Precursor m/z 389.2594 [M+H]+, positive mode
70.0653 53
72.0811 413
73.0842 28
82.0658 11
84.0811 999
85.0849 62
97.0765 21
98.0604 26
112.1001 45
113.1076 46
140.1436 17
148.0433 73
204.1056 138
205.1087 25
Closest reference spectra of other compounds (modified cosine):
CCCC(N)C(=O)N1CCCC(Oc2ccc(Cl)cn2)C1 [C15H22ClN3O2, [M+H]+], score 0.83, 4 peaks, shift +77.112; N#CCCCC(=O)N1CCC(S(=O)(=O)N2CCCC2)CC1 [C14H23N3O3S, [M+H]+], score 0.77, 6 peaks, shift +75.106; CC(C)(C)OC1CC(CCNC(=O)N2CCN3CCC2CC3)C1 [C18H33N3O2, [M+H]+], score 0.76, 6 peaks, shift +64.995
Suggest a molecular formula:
C18H36N4O3S
Ion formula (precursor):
C18H37N4O3S+
Enter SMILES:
CCCCS(=O)(=O)N1CCCCC1C(=O)N1CCN(CCN(C)C)CC1
Library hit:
(2-{4-[1-(butane-1-sulfonyl)piperidine-2-carbonyl]piperazin-1-yl}ethyl)dimethylamine
MS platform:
Bruker timsTOF Pro 2
Which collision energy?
60 eV
CCS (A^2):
186.6
